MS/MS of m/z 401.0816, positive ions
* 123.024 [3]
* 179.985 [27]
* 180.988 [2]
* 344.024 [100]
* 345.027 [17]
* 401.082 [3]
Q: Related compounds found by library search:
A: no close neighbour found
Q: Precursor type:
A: [M+H]+
Q: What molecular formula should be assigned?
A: C19H14ClFN4O3
Q: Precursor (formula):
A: C19H15ClFN4O3+
Q: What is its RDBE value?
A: 14
Q: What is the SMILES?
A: O=C(Nc1ccc(Cl)c(C(=O)NC2CC2)c1)c1noc(-c2cccc(F)c2)n1
Q: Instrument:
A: Bruker timsTOF Pro 2
Q: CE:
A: 20 eV
Q: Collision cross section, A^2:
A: 200.2
